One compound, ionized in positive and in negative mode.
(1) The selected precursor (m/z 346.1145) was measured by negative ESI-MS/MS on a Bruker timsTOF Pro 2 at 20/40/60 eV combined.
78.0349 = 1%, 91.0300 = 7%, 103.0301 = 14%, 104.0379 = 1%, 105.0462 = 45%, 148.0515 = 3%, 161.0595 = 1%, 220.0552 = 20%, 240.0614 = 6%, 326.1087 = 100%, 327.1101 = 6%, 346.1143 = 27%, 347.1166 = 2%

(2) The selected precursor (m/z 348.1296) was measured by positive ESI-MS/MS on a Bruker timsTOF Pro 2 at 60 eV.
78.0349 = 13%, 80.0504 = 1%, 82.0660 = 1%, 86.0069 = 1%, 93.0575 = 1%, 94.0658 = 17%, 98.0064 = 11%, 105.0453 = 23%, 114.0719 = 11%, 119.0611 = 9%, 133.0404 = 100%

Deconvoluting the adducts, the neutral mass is 347.1218 from 346.1145 as [M-H]-; 347.1223 from 348.1296 as [M+H]+.
- Composition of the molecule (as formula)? C16H18FN5OS
- Which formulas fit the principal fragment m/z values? from the [M+H]+ precursor, 133.0404 C7H5N2O+, 114.0719 C6H9FN+, 105.0453 C6H5N2+, 98.0064 C4H4NS+
- Propose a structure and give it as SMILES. Cn1cc(C#N)cc1C(=O)NCC1CC(F)CN1Cc1nccs1
